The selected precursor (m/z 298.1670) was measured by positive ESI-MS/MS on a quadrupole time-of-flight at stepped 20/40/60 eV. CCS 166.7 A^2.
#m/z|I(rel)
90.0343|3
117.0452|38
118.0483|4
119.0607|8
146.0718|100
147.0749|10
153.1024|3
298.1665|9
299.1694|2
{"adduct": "[M+H]+", "formula": "C16H19N5O", "precursor_ion": "C16H20N5O+", "fragments": "153.1024 C8H13N2O+; 146.0718 C8H8N3+; 119.0607 C7H7N2+; 117.0452 C7H5N2+", "groups": "pyridine, pyrazole", "smiles": "C1(CNc2cc3cc[nH]c3cn2)CCOC1c1ccnn1C"}
